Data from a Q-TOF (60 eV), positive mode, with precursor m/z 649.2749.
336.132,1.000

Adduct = [2M+Na]+
Neutral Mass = 313.1426
Formula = C17H19N3O3
